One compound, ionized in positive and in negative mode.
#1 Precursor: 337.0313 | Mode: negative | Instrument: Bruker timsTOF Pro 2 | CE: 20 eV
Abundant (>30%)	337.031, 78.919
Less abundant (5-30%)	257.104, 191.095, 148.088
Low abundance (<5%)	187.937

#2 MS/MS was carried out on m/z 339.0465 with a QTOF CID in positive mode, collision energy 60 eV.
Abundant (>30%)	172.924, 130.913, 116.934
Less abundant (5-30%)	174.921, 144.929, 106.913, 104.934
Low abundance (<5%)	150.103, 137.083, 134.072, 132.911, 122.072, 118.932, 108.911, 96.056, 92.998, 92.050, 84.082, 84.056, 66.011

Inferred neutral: 338.0386 from 337.0313 as [M-H]-; 338.0392 from 339.0465 as [M+H]+
- Molecular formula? C13H15BrN4O2
- Main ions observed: from the [M-H]- precursor, 257.104 C13H13N4O2-; 191.095 C9H11N4O-; 148.088 C8H10N3-; 78.919 Br-
- Identify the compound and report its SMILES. Cc1nc(C2CCCCN2C(=O)c2ccoc2Br)n[nH]1
